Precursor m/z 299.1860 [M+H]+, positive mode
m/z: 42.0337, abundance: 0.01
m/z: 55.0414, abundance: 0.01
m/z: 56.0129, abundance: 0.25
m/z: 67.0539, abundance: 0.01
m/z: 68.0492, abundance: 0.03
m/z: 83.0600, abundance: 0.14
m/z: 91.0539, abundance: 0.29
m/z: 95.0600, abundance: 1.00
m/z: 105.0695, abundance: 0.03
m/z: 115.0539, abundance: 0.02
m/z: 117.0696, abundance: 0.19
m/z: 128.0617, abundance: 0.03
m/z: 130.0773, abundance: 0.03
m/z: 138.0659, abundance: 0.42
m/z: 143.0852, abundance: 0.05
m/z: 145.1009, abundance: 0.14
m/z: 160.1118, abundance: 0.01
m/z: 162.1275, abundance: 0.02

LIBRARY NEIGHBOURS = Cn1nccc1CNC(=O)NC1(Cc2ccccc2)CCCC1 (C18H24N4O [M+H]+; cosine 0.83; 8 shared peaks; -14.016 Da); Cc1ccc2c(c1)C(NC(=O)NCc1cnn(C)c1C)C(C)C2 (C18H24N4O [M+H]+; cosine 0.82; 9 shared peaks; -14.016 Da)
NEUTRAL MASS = 298.1794
CANDIDATE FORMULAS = C9H26N6O3S (0.0 ppm), C17H22N4O (-2.1 ppm), C14H28F2O2S (+3.1 ppm); 9 CHNOPSFCl formulas within 5 ppm
FORMULA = C17H22N4O
FRAGMENTS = 138.0659 C6H8N3O+; 95.0600 C5H7N2+; 91.0539 C7H7+
GROUPS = urea; benzene ring; pyrrolidine; pyrazole
SMILES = Cn1nccc1CNC(=O)N1CCC(Cc2ccccc2)C1
INSTRUMENT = Orbitrap ID-X
COLLISION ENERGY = 60% (normalized)
